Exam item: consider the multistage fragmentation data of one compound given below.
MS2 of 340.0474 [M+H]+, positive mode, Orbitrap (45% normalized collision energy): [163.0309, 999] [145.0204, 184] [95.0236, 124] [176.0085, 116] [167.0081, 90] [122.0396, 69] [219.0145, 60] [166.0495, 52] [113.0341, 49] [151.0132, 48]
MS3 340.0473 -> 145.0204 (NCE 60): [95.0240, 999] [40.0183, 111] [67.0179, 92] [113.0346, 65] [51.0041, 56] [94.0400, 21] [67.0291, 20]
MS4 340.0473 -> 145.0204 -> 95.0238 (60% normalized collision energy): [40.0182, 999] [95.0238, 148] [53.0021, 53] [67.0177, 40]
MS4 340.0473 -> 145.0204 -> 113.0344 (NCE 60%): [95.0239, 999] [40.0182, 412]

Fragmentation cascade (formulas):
C13H9F3N5OS+ -(C8H6FN3S)-> C5H3F2N2O+ -(CF2)-> C4H3N2O+
Formula: C13H8F3N5OS
Smiles: O=C(Nc1nc(-c2ccc(F)cc2)ns1)c1ccn(C(F)F)n1
